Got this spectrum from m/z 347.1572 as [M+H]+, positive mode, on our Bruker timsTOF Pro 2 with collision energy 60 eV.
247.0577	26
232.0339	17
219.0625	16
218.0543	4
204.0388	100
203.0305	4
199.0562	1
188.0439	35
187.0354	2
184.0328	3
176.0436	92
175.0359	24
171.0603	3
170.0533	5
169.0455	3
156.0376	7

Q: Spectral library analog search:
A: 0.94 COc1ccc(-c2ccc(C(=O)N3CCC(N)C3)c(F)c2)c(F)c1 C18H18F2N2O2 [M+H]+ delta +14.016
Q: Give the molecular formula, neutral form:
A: C19H20F2N2O2
Q: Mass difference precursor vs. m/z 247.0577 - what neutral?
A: C5H12N2
Q: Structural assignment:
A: COc1ccc(-c2ccc(C(=O)N3CCC(CN)C3)c(F)c2)c(F)c1
Q: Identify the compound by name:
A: 1-(1-{2',3-difluoro-4'-methoxy-[1,1'-biphenyl]-4-carbonyl}pyrrolidin-3-yl)methanamine
